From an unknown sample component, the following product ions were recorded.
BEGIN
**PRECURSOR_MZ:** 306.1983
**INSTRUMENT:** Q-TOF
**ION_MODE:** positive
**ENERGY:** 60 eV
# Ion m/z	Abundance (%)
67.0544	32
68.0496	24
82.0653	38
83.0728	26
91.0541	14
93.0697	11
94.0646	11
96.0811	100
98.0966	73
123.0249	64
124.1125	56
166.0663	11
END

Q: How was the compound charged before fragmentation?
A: [M+H]+
Q: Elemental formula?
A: C17H24FN3O
Q: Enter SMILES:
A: CN1C2CCC1CC(NCCNC(=O)c1ccccc1F)C2
Q: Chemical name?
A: 2-fluoro-N-[2-({8-methyl-8-azabicyclo[3.2.1]octan-3-yl}amino)ethyl]benzamide
